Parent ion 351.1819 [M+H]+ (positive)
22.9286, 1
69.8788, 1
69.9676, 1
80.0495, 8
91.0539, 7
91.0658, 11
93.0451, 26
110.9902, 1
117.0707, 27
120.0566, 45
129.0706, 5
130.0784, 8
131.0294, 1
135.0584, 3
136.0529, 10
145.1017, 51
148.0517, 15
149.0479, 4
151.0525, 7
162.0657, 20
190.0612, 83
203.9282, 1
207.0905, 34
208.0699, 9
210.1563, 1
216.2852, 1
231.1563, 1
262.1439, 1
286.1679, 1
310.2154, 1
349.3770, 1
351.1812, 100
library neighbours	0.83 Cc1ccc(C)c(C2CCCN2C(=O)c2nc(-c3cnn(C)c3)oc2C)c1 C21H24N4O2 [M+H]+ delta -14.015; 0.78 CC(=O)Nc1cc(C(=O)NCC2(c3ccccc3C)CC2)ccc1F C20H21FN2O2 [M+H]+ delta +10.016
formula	C20H22N4O2
precursor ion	C20H23N4O2+
fragments	190.0612 C9H8N3O2+; 162.0657 C8H8N3O+; 145.1017 C11H13+; 120.0566 C6H6N3+; 117.0707 C9H9+
groups	amide; benzene ring; pyrazole
smiles	Cc1oc(-c2cnn(C)c2)nc1C(=O)NC1(C)CCCc2ccccc21
instrument	Bruker timsTOF Pro 2
collision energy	20/40/60 eV combined
ccs	265.6
